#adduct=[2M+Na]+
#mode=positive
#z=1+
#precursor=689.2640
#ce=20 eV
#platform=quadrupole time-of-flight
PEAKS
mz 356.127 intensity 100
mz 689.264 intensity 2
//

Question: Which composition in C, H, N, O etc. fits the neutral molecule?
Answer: C18H20FNO4
